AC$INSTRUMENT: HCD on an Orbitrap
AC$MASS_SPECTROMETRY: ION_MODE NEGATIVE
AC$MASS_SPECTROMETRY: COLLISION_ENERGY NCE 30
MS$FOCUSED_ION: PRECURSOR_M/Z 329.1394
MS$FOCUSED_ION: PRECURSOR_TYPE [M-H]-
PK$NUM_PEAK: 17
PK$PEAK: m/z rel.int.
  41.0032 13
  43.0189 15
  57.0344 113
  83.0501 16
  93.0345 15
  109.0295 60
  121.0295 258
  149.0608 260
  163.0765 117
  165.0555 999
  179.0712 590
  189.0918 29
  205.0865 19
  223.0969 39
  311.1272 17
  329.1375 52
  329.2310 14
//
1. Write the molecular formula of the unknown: C19H22O5
2. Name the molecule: (5S)-7-(3,4-dihydroxyphenyl)-5-hydroxy-1-(4-hydroxyphenyl)heptan-3-one
3. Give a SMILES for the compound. c1(CCC(O)CC(=O)CCc2ccc(O)cc2)ccc(O)c(O)c1
